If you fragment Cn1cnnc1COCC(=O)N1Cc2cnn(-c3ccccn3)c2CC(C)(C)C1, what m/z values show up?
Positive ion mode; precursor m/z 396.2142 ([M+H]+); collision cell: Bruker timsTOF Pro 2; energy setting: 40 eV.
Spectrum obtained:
96.0560 [100] = C4H6N3+, 154.0621 [67] = C6H8N3O2+, 126.0669 [27] = C5H8N3O+, 172.0877 [17] = C10H10N3+, 226.1346 [3] = C14H16N3+
Collision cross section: 184.5
